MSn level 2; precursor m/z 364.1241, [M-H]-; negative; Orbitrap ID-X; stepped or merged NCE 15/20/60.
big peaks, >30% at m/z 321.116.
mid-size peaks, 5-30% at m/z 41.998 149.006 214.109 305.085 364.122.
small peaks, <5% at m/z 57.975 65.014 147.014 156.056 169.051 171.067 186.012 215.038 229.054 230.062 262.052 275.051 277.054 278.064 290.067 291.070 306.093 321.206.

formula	C19H19N5OS
smiles	CCc1c(C#N)c(SC(C(N)=O)c2ccccc2)nc(N(C)C)c1C#N
